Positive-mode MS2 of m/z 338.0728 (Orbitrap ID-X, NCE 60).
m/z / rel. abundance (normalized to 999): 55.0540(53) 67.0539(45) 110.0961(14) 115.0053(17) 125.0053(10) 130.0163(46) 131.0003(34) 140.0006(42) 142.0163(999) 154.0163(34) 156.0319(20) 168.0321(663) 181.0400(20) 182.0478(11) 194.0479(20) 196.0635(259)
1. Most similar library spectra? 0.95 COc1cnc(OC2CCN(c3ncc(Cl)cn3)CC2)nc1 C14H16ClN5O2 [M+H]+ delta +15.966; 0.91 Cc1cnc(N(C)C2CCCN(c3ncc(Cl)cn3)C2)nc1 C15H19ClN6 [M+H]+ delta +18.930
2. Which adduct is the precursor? [M+H]+
3. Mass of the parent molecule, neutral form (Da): 337.0652
4. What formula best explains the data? C15H16ClN3O2S
5. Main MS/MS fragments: 196.0635 C9H11ClN3+, 168.0321 C7H7ClN3+, 154.0163 C6H5ClN3+, 142.0163 C5H5ClN3+, 140.0006 C5H3ClN3+, 130.0163 C4H5ClN3+, 67.0539 C5H7+, 55.0540 C4H7+
6. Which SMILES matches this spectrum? O=S(=O)(c1ccccc1)C1CCN(c2ncc(Cl)cn2)CC1
7. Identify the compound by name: 2-[4-(Benzenesulfonyl)piperidin-1-yl]-5-chloropyrimidine
